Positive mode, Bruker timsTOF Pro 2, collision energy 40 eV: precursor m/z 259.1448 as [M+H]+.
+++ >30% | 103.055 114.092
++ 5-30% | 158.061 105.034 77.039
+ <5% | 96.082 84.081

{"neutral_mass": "258.1368", "candidate_formulas": "C8H18N8S (0.0 ppm), C15H18N2O2 (+2.7 ppm), C9H20F2N2O4 (-6.2 ppm), C8H15FN8O (+8.7 ppm); 13 CHNOPSFCl formulas within 10 ppm", "formula": "C15H18N2O2", "groups": "alcohol, tertiary amine, benzene ring, piperidine", "smiles": "OC1CCN(Cc2ncc(-c3ccccc3)o2)CC1"}
